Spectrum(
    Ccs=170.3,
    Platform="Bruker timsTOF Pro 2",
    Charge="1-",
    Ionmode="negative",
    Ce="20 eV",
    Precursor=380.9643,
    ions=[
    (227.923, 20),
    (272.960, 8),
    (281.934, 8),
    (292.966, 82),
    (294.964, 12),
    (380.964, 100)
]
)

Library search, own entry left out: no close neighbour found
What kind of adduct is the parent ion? [M-H]-
Monoisotopic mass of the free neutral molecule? 381.9711
Give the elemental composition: C11H10BrF3N4OS
What's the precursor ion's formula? C11H9BrF3N4OS-
Major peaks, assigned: 281.934 C9H5BrN3OS-; 227.923 C6H3BrN3S-
In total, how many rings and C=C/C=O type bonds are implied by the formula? 7
Resolved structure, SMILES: CC(Sc1nc2cc(Br)cnc2[nH]1)C(=O)NCC(F)(F)F
